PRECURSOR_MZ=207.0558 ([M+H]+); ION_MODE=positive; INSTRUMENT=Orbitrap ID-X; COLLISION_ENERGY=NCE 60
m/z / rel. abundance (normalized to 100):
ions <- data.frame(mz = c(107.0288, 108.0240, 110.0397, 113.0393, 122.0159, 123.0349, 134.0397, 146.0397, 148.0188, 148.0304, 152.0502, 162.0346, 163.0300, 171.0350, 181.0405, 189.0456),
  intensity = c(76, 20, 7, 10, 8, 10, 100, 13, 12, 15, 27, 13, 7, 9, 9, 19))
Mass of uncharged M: 206.0492
Formula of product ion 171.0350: C10H4FN2+
Neutral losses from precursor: H2O (water) to 189.0456; H4O2 (two waters) to 171.0350
What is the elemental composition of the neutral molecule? C10H7FN2O2
Unsaturation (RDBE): 8
Candidate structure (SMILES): O=C(O)c1cc(F)ccc1-n1cccn1
Compound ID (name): 5-FLUORO-2-(1H-PYRAZOL-1-YL)BENZOIC ACID
